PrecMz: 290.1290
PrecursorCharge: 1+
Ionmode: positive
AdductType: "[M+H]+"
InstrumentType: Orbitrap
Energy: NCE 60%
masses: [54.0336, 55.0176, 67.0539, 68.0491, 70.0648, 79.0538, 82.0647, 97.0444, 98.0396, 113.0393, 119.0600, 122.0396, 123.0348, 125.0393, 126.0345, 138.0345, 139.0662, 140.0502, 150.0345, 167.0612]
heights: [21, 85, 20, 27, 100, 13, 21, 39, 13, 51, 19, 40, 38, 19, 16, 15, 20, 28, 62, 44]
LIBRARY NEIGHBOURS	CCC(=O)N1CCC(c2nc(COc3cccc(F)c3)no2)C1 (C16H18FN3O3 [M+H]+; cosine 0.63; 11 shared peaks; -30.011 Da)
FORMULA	C15H16FN3O2
PRECURSOR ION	C15H17FN3O2+
DIAGNOSTIC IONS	70.0648 = pyrrolinium (proline/pyrrolidine immonium)
SMILES	Fc1ccc(OCc2noc(C3CC34CCNC4)n2)cc1
